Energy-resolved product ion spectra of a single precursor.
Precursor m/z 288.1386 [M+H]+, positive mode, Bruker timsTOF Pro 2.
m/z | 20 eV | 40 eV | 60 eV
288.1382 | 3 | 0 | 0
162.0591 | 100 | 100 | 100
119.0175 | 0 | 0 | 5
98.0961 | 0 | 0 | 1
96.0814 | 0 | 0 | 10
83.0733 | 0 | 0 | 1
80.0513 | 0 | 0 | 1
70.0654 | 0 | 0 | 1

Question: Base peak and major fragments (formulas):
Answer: 162.0591 C6H12NO2S+
Question: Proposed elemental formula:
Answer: C12H21N3O3S
Question: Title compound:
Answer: 3-{[(3-tert-butyl-1,2,4-oxadiazol-5-yl)methyl](methyl)amino}-1lambda6-thiolane-1,1-dione
Question: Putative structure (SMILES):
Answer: CN(Cc1nc(C(C)(C)C)no1)C1CCS(=O)(=O)C1
